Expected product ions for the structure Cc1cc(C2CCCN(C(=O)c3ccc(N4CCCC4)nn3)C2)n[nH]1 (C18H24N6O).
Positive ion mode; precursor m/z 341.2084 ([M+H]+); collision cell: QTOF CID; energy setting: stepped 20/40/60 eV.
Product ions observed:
strong, > 30 %: m/z 341.2105; 176.0828
medium, 5–30 %: m/z 148.0775; 120.0817
weak, ≤ 5 %: m/z 131.0615; 77.0400; 104.0506
Collision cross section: 185.0
